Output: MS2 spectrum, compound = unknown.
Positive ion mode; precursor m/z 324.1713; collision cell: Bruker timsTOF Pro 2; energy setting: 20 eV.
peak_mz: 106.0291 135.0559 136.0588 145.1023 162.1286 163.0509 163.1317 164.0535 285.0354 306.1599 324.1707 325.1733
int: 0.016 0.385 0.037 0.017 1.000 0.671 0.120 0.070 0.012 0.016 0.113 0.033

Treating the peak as [M+H]+ leaves a neutral of 324.1713 - 1.0073 = 323.1640 Da.
Considering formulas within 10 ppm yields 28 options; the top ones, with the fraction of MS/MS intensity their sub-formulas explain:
C16H22FN3O3 -1.5 ppm, 88%
C19H21N3O2 +2.0 ppm, 88%
C16H25N3O2S -8.4 ppm, 91%
Fragment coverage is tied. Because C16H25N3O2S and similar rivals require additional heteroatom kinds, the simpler C19H21N3O2 is chosen (+2.0 ppm; RDBE 11).
Breaking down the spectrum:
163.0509 C8H7N2O2+, loss of C11H15N
162.1286 C11H16N+, loss of C8H6N2O2
135.0559 C7H7N2O+, loss of C12H15NO
Match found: C19H21N3O2 / Cc1ccccc1C1CCN(C(=O)CNC(=O)c2ccccn2)C1
